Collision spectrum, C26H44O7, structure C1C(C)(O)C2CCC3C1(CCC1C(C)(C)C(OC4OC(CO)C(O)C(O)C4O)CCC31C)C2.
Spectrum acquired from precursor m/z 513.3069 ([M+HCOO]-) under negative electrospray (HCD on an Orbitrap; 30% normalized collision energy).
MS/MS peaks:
44.9978 = 1000 "CHO2-" / 71.0135 = 32 "C3H3O2-" / 101.0241 = 47 "C4H5O3-" / 113.0238 = 27 "C5H5O3-" / 161.0453 = 110 "C6H9O5-" / 467.2997 = 53 "C26H43O7-" / 513.3069 = 24
